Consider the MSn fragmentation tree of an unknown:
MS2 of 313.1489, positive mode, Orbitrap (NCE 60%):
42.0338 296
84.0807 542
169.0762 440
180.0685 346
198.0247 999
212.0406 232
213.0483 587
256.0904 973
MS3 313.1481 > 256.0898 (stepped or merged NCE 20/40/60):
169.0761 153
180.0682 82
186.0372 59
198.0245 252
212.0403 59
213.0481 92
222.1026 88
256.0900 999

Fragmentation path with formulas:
C17H21N4S+ -(C3H7N)-> C14H14N3S+
1. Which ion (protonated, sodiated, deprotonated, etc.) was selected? [M+H]+
2. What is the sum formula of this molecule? C17H20N4S
3. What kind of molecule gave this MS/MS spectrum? Organoheterocyclic compounds > Benzodiazepines
4. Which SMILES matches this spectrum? N1=C(N2CCN(C)CC2)c2cc(C)sc2Nc2ccccc21
5. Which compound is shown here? olanzapine
